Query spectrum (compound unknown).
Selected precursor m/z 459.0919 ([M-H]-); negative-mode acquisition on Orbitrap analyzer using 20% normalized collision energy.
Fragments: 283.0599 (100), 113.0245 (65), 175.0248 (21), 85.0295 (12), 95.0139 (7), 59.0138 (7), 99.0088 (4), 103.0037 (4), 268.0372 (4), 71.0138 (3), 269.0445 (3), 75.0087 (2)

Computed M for [M-H]-: 459.0919 + 1.0073 = 460.0992
Considering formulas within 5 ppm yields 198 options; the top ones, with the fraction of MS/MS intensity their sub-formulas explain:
C23H21FO7S -0.1 ppm, 100%
C19H12N10O5 -0.1 ppm, 100%
C11H13F5N10O5 +0.3 ppm, 100%
C15H17FN6O10 +0.3 ppm, 100%
C22H20O11 -3.0 ppm, 100%
Tied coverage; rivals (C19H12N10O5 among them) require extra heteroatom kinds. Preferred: C22H20O11, -3.0 ppm, RDBE 13.
Candidate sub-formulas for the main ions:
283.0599 C16H11O5-, loss of an anhydro-hexuronic acid (C6H8O6)
175.0248 C6H7O6-, loss of C16H12O5; glucuronate minus water
113.0245 C5H5O3-, loss of C17H14O8; hexuronic-acid or hexose ring fragment
99.0088 C4H3O3-, loss of C18H16O8
95.0139 C5H3O2-, loss of C17H16O9
85.0295 C4H5O2-, loss of C18H14O9
59.0138 C2H3O2-, loss of C20H16O9; acetate or sugar cross-ring ion
The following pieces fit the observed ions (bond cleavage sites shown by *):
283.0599 *Oc1cc(O)c2c(=O)cc(-c3ccccc3)oc2c1OC
175.0248 *C1OC(C(=O)O)C(O)C(O)C1O
Anyone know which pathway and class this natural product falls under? Shikimates and Phenylpropanoids > Flavonoids > Flavones
In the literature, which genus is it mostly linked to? Scutellaria
Matched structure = Wogonoside, C22H20O11, COc1c(OC2OC(C(=O)O)C(O)C(O)C2O)cc(O)c2c(=O)cc(-c3ccccc3)oc12
